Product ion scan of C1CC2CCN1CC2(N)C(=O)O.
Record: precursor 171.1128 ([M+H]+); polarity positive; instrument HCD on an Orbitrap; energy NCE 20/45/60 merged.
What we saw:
{"mz_array": [42.0337, 55.0540, 68.0492, 79.0539, 80.0492, 81.0570, 81.0696, 82.0648, 91.0539, 93.0696, 94.0649, 95.0489, 95.0727, 108.0805, 110.0962, 171.1128], "intensity_array": [3.9, 3.1, 7.3, 3.3, 3.3, 3.2, 5.6, 8.4, 4.1, 7.1, 4.6, 3.6, 6.8, 3.4, 24.8, 100.0]}
